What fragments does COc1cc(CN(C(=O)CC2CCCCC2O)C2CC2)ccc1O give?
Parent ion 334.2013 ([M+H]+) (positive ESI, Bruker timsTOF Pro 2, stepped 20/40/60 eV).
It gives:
strong: 137.060. medium: 94.042, 122.037, 180.139, 198.149, 334.202. weak: 95.086, 316.192.
